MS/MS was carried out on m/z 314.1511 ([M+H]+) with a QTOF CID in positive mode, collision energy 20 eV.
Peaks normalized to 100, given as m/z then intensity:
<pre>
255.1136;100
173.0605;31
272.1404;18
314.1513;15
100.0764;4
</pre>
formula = C17H19N3O3
groups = amide, benzene ring, furan
smiles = CCc1ccc2occ(-c3nc(C(C)(C)NC(C)=O)no3)c2c1
